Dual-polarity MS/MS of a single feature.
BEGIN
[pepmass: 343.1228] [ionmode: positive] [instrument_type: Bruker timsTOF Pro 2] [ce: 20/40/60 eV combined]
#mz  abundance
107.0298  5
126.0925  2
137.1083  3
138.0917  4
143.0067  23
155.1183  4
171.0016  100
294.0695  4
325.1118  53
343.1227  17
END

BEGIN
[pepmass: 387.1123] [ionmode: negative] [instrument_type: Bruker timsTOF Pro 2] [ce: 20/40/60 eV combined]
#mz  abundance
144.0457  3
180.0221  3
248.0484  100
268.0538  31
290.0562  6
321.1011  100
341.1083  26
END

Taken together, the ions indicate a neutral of 342.1155 from 343.1228 as [M+H]+, 342.1141 from 387.1123 as [M+HCOO]-.
Formula: C16H20ClFN2O3
Fragments: from the [M+HCOO]- precursor, 341.1083 C16H19ClFN2O3-; 321.1011 C16H18ClN2O3-; 290.0562 C15H13ClNO3-; 248.0484 C13H11ClNO2-; 180.0221 C9H7ClNO-
Smiles: CNC(=O)CC1(O)CCCN(C(=O)c2ccc(C)c(Cl)c2F)C1
